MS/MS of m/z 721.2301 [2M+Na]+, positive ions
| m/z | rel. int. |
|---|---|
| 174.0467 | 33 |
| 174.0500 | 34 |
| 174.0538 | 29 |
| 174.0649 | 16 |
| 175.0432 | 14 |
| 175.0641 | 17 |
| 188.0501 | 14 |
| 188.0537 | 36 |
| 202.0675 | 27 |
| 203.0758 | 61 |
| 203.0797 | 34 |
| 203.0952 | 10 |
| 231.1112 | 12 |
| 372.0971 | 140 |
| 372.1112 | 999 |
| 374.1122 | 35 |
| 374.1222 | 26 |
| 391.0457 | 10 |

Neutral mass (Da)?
349.1209
Formula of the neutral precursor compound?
C15H19N5O3S
In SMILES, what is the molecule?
CCc1ccccc1S(=O)(=O)N(C)Cc1nnc2n1CCNC2=O
What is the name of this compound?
2-ethyl-N-methyl-N-({8-oxo-5H,6H,7H,8H-[1,2,4]triazolo[4,3-a]pyrazin-3-yl}methyl)benzene-1-sulfonamide
Which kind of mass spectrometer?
Bruker timsTOF Pro 2
Collision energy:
60 eV
CCS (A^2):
256.9
